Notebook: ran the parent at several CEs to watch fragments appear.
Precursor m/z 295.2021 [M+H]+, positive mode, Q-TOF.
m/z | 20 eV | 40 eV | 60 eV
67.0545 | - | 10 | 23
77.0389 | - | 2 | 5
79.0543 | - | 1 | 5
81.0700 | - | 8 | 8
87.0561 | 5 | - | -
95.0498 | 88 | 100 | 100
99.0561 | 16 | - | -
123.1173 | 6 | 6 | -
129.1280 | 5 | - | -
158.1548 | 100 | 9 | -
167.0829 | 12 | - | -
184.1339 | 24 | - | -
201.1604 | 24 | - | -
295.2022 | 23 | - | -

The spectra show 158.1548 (C9H20NO+) as the strongest signal at low energy, with 95.0498 (C6H7O+) taking its place at high energy.
Peak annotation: 201.1604 C10H21N2O2+, 184.1339 C10H18NO2+, 167.0829 C8H11N2O2+, 158.1548 C9H20NO+, 99.0561 C4H7N2O+, 95.0498 C6H7O+, 67.0545 C5H7+
From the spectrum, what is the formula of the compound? C16H26N2O3
Top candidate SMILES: C1(C(C)(C)C)OCCC1CNC(=O)NC(C)c1ccco1
